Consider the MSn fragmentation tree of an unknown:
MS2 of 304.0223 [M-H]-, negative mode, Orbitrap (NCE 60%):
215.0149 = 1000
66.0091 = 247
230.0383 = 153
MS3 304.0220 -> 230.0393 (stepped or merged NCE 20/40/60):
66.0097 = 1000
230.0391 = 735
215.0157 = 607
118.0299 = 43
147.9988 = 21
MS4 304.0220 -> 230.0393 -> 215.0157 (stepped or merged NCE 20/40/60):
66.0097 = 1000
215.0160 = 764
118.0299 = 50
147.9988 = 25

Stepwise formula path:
C13H10N3O2S2- -(C2H2OS)-> C11H8N3OS- -(CH3)-> C10H5N3OS-
formula: C13H11N3O2S2
smiles: COc1ccc(-c2csc(N3C(=O)CNC3=S)n2)cc1
name: 3-[4-(4-methoxyphenyl)-1,3-thiazol-2-yl]-2-thioxoimidazolidin-4-one
